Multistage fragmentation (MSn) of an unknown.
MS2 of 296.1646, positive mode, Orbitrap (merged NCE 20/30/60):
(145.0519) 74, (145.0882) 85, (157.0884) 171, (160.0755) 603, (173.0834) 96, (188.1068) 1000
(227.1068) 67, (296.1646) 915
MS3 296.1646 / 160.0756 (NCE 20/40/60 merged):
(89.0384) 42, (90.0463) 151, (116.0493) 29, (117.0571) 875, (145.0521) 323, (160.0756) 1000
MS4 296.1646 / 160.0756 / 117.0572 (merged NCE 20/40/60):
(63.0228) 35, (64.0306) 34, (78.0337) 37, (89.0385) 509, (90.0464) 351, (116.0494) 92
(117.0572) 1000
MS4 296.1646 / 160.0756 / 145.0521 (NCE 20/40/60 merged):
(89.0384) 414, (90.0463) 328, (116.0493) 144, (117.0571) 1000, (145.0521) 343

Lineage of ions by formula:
C19H22NO2+, minus C9H12O gives C10H10NO+, minus C2H3O gives C8H7N+
C19H22NO2+, minus C9H12O gives C10H10NO+, minus CH3 gives C9H7NO+
Adduct	[M+H-H2O]+
Formula	C19H23NO3
Smiles	COc1ccc(C(O)(c2ccc(OC)cc2)C2CCCN2)cc1
